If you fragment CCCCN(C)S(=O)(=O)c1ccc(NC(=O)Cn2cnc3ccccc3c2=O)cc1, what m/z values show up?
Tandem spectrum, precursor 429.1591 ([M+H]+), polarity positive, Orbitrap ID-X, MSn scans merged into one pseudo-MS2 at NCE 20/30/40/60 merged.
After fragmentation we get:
- +++ [over 30%]: 129.0446 [C8H5N2+], 130.0286 [C8H4NO+], 130.0398, 159.0551 [C9H7N2O+]
- ++ [5 to 30%]: 51.0229 [C4H3+], 75.0228 [C6H3+], 76.0181, 102.0337 [C7H4N+], 120.0442 [C7H6NO+], 177.0658, 187.0501 [C10H7N2O2+]
- + [up to 5%]: 65.0385, 92.0493 [C6H6N+], 147.0551 [C8H7N2O+], 429.1597 [C21H25N4O4S+]
